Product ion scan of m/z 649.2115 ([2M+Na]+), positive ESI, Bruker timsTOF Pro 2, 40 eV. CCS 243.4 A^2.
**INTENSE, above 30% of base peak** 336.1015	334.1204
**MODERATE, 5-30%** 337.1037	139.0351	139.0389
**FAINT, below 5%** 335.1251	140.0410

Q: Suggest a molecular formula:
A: C15H17F2NO4
Q: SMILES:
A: O=C(O)CCN(Cc1ccc(F)c(F)c1)C(=O)C1CCCO1
Q: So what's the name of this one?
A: 3-{N-[(3,4-difluorophenyl)methyl]-1-(oxolan-2-yl)formamido}propanoic acid
